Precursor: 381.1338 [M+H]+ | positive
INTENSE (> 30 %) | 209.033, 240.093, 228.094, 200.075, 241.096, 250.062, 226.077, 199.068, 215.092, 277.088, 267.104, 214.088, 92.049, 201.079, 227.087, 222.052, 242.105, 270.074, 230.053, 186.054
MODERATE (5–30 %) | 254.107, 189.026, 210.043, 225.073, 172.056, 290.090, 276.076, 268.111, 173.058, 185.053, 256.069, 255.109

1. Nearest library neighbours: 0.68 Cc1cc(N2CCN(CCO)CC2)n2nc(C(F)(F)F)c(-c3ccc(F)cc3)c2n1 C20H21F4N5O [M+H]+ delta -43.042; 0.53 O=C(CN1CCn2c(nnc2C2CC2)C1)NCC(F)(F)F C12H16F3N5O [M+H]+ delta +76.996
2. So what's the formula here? C18H16F4N4O
3. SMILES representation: Cc1cc(N2CCOCC2)n2nc(C(F)(F)F)c(-c3ccc(F)cc3)c2n1
4. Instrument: Bruker timsTOF Pro 2
5. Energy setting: 60 eV
6. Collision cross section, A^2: 186.4
